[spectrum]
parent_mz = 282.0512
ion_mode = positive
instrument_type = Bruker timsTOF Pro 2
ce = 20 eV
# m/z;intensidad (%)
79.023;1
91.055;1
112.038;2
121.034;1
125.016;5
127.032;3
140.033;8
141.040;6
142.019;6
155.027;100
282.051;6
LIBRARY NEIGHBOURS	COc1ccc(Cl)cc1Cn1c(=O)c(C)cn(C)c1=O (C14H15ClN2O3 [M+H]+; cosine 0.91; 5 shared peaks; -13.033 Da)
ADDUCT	[M+H]+
FORMULA	C11H11ClF3NO2
RDBE	5
SMILES	Cc1cccc(Cl)c1OCC(=O)NCC(F)(F)F
